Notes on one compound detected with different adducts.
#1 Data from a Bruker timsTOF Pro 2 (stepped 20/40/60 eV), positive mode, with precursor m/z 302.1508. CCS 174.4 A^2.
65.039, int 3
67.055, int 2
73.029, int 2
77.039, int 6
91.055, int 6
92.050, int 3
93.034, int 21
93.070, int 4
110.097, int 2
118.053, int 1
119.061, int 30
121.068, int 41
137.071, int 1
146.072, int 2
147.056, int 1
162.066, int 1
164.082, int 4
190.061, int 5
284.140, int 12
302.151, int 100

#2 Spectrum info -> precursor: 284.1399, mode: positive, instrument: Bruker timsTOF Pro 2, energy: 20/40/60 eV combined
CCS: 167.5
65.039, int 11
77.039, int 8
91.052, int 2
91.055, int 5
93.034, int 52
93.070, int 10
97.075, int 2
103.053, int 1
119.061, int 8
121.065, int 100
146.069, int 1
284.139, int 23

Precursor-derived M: 301.1435 from 302.1508 as [M+H]+; 301.1432 from 284.1399 as [M+H-H2O]+.
Question: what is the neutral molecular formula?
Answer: C16H19N3O3
Question: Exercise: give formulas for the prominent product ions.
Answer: from the [M+H-H2O]+ precursor, 121.065 C8H9O+; 93.070 C7H9+; 93.034 C6H5O+; 77.039 C6H5+; 65.039 C5H5+
Question: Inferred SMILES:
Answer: C12CCC(C1)C(C(=O)O)C2NC(=O)c1ccnc(C2CC2)n1
